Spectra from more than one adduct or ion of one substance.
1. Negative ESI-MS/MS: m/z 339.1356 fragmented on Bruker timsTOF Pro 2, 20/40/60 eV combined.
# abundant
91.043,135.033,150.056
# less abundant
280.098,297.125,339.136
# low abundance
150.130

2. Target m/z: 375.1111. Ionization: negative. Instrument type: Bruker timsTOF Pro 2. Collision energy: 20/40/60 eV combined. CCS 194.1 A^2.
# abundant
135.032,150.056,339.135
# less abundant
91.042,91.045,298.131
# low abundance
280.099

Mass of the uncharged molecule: 340.1429 from 339.1356 as [M-H]-; 340.1417 from 375.1111 as [M+Cl]-.
formula	C19H20N2O4
fragments	from the [M+Cl]- precursor, 339.135 C19H19N2O4-, 298.131 C17H18N2O3-, 280.099 C17H14NO3-, 150.056 C8H8NO2-, 91.045 C6H5N-
smiles	COC(=O)c1ccc(NC(=O)CC(NC(C)=O)c2ccccc2)cc1
